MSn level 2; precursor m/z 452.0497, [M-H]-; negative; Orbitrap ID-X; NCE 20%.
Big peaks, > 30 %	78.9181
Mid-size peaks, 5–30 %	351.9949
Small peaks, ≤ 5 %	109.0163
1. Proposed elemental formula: C23H20BrNO4
2. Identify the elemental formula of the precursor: C23H19BrNO4-
3. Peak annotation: 109.0163 C5H3NO2-
4. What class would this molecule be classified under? Lignans, neolignans and related compounds / Aryltetralin lignans
5. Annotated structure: CC(C)C(C(=O)O)N1C(=O)C2C3c4ccccc4C(Br)(c4ccccc43)C2C1=O
